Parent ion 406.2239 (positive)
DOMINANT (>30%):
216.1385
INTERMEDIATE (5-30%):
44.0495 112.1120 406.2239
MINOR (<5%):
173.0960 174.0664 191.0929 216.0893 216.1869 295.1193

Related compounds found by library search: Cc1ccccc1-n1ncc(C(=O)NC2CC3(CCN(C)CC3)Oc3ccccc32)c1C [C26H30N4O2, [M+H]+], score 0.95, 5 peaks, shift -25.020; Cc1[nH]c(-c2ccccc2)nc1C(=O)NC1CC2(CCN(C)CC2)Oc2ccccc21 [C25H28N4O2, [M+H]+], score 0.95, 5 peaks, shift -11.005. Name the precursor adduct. [M+H]+. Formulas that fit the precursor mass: C23H27N5O2 (+0.4 ppm), C20H33F2NO3S (+4.2 ppm), C15H31F4N5OS (-4.7 ppm); 35 CHNOPSFCl formulas within 5 ppm. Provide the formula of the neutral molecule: C23H27N5O2. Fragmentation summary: 295.1193 C16H15N4O2+; 216.1385 C14H18NO+; 112.1120 C7H14N+; 44.0495 C2H6N+. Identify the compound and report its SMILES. C1CN(C)CCC12CC(NC(=O)c1cc(C)nc3n[nH]c(C)c13)c1ccccc1O2. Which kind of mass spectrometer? Orbitrap ID-X. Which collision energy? NCE 20.
